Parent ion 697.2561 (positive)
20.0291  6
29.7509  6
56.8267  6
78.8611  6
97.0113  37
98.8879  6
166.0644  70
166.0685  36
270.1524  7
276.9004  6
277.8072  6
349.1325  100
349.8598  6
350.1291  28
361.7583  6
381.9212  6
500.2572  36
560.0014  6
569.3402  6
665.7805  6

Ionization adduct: [2M+H]+. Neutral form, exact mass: 348.1234. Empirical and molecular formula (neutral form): C16H17FN4O4. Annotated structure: O=C(c1cn(C2COCC2O)nn1)N1CCOc2cccc(F)c2C1. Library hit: (3S,4R)-4-[4-(6-fluoro-2,3,4,5-tetrahydro-1,4-benzoxazepine-4-carbonyl)-1H-1,2,3-triazol-1-yl]oxolan-3-ol. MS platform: Bruker timsTOF Pro 2. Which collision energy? 20/40/60 eV combined. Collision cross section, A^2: 236.6.
